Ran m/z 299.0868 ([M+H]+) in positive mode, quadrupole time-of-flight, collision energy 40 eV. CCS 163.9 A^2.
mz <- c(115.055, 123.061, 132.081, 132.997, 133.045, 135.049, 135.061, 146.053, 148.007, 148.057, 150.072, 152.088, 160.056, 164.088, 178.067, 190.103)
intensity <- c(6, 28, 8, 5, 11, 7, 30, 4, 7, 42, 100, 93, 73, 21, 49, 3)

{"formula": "C13H15FN2O3S", "fragments": "178.067 C10H9FNO+; 160.056 C10H7FN+; 152.088 C9H11FN+; 150.072 C9H9FN+; 148.057 C9H7FN+", "groups": "amide, sulfonamide, benzene ring, aryl fluoride", "smiles": "NS(=O)(=O)C1(C(=O)N2CCc3ccc(F)cc3C2)CC1", "name": "1-(7-fluoro-1,2,3,4-tetrahydroisoquinoline-2-carbonyl)cyclopropane-1-sulfonamide"}
